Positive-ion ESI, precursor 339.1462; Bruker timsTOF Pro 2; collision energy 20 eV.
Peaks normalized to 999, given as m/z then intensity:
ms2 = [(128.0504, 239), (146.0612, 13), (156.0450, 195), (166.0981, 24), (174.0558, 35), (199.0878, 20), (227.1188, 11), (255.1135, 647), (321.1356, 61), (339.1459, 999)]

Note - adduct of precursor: [M+H]+. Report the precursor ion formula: C18H19N4O3+. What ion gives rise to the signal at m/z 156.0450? C10H6NO+. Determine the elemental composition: C18H18N4O3. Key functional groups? amide, benzene ring, pyridine, morpholine. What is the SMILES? Cc1noc(C2C(C)OCCN2C(=O)c2ccc3ccccc3n2)n1.
